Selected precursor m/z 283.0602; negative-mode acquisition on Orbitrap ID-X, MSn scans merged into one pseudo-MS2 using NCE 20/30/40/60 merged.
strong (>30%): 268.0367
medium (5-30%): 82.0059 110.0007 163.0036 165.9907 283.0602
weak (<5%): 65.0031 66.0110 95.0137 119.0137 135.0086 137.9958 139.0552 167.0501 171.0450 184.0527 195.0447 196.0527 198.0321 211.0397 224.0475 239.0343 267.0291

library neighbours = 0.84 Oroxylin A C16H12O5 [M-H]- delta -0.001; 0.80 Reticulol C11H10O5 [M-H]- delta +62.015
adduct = [M-H]-
candidate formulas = C10H13N4O4P (+0.1 ppm), C11H21ClO2S2 (+1.2 ppm), C16H12O5 (-3.5 ppm); 23 CHNOPSFCl formulas within 5 ppm
formula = C16H12O5
fragments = 268.0367 C15H8O5-, 239.0343 C14H7O4-, 163.0036 C8H3O4-
np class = Shikimates and Phenylpropanoids > Flavonoids
name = Wogonin
smiles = COc1c(O)cc(O)c2c(=O)cc(-c3ccccc3)oc12
reported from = Scutellaria baicalensis, Scutellaria indica, Scutellaria altissima, among others
